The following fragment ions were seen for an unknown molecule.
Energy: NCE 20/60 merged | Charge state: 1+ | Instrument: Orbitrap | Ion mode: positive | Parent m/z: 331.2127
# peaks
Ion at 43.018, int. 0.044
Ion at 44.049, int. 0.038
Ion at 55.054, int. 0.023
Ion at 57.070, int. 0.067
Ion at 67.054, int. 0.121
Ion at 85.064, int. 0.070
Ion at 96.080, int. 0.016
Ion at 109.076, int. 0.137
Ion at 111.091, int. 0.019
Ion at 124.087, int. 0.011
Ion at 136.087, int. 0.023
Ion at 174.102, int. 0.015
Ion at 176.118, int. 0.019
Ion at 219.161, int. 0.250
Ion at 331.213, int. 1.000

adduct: [M+H]+
formula: C18H26N4O2
smiles: Cc1ncnc(N2CC3CN(C(=O)C4CCOCC4)CC3C2)c1C
